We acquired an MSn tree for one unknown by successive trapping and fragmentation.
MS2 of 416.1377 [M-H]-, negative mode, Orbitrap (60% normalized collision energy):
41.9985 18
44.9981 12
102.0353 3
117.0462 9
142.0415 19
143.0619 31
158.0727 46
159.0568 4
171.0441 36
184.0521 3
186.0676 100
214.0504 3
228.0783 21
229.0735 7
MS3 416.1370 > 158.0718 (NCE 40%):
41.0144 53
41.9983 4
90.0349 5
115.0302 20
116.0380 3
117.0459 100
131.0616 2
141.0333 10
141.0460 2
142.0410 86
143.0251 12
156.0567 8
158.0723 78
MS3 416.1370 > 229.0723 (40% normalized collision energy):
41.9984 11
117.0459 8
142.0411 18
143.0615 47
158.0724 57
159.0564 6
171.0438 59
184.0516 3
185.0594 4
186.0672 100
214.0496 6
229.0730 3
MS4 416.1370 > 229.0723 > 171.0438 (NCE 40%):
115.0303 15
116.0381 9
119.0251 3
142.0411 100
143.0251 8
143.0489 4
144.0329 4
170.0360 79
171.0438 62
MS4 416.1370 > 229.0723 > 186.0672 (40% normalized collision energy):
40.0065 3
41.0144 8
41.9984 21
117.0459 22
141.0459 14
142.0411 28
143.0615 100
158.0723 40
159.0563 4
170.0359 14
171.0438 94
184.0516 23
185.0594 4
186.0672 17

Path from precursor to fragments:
C22H18N5O4- -(C13H10N2O4)-> C9H8N3-
C22H18N5O4- -(C11H9NO2)-> C11H9N4O2- -(C2H4NO)-> C9H5N3O-
C22H18N5O4- -(C11H9NO2)-> C11H9N4O2- -(CHNO)-> C10H8N3O-
{"formula": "C22H19N5O4", "smiles": "CC1(c2cccc(-c3noc(CN4CCc5ccccc5C4=O)n3)c2)NC(=O)NC1=O"}
